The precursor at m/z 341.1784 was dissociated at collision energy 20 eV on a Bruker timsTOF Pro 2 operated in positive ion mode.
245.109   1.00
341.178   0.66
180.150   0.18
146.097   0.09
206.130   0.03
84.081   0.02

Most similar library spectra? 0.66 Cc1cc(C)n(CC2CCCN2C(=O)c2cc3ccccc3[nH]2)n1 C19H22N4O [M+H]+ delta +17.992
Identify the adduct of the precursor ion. [M+H]+
Provide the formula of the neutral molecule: C19H21FN4O
For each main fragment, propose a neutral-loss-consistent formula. 245.109 C14H14FN2O+, 146.097 C10H12N+
What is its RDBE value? 11
Functional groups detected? amide; benzene ring; indole; pyrrolidine; pyrazole; aryl fluoride
Inferred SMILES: Cc1cc(C)n(CC2CCCN2C(=O)c2cc3cc(F)ccc3[nH]2)n1
